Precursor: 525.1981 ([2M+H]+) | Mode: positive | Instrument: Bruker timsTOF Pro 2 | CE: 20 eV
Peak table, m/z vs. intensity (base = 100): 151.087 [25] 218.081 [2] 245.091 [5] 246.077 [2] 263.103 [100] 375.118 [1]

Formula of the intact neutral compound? C13H14N2O4
Inferred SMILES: c1cc(NC(=O)C2(C(=O)O)CC2)ccc1CC(N)=O
